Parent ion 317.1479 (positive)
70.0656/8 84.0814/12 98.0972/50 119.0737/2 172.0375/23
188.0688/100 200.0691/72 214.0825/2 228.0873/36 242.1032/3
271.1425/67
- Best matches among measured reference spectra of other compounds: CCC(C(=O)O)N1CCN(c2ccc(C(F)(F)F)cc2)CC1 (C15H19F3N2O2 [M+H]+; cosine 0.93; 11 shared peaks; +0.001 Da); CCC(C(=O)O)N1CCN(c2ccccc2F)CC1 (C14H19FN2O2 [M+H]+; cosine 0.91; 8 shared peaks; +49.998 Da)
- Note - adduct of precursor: [M+H]+
- Write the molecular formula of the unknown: C15H19F3N2O2
- What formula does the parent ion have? C15H20F3N2O2+
- What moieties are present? carboxylic acid, tertiary amine, aniline nitrogen, benzene ring, piperazine, trifluoromethyl
- What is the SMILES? CCC(C(=O)O)N1CCN(c2cccc(C(F)(F)F)c2)CC1
- Which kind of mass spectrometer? Bruker timsTOF Pro 2
- CE: 40 eV
- CCS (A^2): 176.1
